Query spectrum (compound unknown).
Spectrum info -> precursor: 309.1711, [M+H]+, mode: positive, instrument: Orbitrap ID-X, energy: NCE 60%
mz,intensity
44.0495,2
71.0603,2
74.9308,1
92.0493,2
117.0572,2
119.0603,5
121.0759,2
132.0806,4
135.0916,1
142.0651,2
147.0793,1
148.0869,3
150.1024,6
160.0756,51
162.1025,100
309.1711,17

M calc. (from [M+H]+): 309.1711 - 1.0073 = 308.1638 Da
Neutral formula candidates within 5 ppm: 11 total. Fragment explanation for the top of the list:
C18H20N4O +0.4 ppm, 99%
C8H18F2N10O +1.7 ppm, 94%
C15H21FN4O2 -3.3 ppm, 99%
Result: C18H20N4O (+0.4 ppm, RDBE 11). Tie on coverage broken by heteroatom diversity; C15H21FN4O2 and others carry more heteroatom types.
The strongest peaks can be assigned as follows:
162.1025 C9H12N3+, loss of C9H9NO
160.0756 C10H10NO+, loss of C8H11N3
150.1024 C8H12N3+, loss of C10H9NO
148.0869 C8H10N3+, loss of C10H11NO
132.0806 C9H10N+, loss of C9H11N3O
119.0603 C7H7N2+, loss of C11H14N2O
Hence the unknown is C1C2CC(CN1c1ncnc3c1CCC3)Cn1c2cccc1=O, corresponding to C18H20N4O.
